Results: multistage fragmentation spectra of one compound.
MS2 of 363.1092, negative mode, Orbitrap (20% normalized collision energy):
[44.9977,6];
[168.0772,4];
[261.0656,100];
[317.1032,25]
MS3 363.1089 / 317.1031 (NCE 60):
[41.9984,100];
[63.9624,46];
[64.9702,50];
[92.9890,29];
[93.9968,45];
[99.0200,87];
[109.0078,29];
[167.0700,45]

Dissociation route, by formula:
C11H19N6O6S-, minus CH2O2 gives C10H17N6O4S-
ADDUCT: [M+HCOO]-
FORMULA: C10H18N6O4S
SMILES: CNS(=O)(=O)N1CCN(C(=O)Cn2ncn(C)c2=O)CC1
